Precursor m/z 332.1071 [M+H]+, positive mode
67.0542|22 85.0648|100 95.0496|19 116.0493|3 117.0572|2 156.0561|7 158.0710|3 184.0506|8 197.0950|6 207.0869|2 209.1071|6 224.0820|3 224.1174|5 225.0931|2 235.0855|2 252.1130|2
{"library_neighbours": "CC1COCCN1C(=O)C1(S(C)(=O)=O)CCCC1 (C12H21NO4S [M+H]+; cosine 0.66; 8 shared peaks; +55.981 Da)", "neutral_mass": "331.0991", "candidate_formulas": "C16H17N3O3S (+2.3 ppm), C19H13F4N (+4.3 ppm), C17H18NO4P (+7.5 ppm), C9H22N3O6PS (+9.5 ppm); 67 CHNOPSFCl formulas within 10 ppm", "formula": "C16H17N3O3S", "smiles": "CS(=O)(=O)C1(c2nc(-c3cccc4[nH]ccc34)no2)CCCC1", "instrument": "Bruker timsTOF Pro 2", "collision_energy": "40 eV", "ccs": "181.0"}
